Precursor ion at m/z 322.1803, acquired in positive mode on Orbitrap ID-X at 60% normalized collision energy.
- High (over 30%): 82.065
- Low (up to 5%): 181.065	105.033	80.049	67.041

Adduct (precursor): [M+H]+. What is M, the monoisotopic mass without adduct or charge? 321.1729. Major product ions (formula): 82.065 C5H8N+. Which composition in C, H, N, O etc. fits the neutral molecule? C21H23NO2. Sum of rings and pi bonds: 11. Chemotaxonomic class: Organooxygen compounds. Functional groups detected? ketone; secondary amine; benzene ring; piperidine. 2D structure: O=C(CC1CCCC(CC(=O)c2ccccc2)N1)c1ccccc1. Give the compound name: 2-(6-phenacylpiperidin-2-yl)-1-phenylethanone. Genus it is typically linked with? Lobelia.
